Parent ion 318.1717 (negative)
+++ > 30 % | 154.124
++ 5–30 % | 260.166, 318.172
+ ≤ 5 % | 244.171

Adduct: [M-H]-
Candidate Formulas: C11H25N7O2S (-0.2 ppm), C18H25NO4 (+1.9 ppm), C19H21N5 (-2.3 ppm), C19H26FNS (+6.2 ppm); 20 CHNOPSFCl formulas within 10 ppm
Formula: C18H25NO4
Fragments: 260.166 C16H22NO2-; 154.124 C9H16NO-
Groups: carboxylic acid; amide; benzene ring
Smiles: CN(Cc1ccc(OCC(=O)O)cc1)C(=O)C1CCCCCC1
Name: 2-{4-[(1-cycloheptyl-N-methylformamido)methyl]phenoxy}acetic acid
Instrument: Bruker timsTOF Pro 2
Collision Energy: stepped 20/40/60 eV
